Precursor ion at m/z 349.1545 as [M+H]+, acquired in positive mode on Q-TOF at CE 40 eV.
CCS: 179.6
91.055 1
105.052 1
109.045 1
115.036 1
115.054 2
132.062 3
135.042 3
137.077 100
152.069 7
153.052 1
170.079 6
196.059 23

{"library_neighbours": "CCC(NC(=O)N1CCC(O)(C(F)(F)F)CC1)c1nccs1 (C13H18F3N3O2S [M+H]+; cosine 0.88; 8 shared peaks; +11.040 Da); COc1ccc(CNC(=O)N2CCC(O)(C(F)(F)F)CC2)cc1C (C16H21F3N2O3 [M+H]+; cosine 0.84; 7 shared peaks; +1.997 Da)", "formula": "C16H20F4N2O2", "rdbe": "6", "smiles": "Cc1cc(CNC(=O)N2CCC(O)(C(F)(F)F)CC2)cc(C)c1F", "name": "N-[(4-fluoro-3,5-dimethylphenyl)methyl]-4-hydroxy-4-(trifluoromethyl)piperidine-1-carboxamide"}
